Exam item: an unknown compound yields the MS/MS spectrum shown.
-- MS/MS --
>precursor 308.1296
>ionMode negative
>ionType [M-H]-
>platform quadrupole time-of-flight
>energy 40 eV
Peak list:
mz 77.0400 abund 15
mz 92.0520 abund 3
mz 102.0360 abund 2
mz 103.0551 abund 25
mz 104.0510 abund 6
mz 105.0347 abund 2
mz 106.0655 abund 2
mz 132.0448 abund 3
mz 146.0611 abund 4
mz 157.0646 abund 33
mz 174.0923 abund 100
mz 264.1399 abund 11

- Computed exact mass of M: 309.1365
- Precursor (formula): C19H18NO3-
- Note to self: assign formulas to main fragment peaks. 174.0923 C11H12NO-, 157.0646 C11H9O-, 103.0551 C8H7-
- How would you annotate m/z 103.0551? C8H7-
- what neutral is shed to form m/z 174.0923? C8H6O2
- What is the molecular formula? C19H19NO3
- RDBE: 11
- Substructures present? carboxylic acid; amide; benzene ring
- Proposed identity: 3-{[2-(1-phenylcyclopropyl)acetamido]methyl}benzoic acid
- Structure, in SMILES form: OC(=O)c1cccc(CNC(=O)CC2(c3ccccc3)CC2)c1
